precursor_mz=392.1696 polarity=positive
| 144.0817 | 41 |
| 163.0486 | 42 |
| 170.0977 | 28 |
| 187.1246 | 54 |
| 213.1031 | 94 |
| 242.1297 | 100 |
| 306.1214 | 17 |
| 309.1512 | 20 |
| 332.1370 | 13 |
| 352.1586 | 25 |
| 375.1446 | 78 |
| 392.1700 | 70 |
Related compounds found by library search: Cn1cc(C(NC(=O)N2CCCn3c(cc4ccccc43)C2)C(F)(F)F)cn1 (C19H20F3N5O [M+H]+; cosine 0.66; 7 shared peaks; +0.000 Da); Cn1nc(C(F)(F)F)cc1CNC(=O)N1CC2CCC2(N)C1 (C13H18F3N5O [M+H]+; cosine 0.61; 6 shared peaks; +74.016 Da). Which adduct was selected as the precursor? [M+H]+. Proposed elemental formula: C19H20F3N5O. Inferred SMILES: Cn1cc(CNC(=O)N2CCCn3c(cc4ccccc43)C2)c(C(F)(F)F)n1. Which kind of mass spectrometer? Bruker timsTOF Pro 2. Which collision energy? 20 eV. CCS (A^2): 183.6.
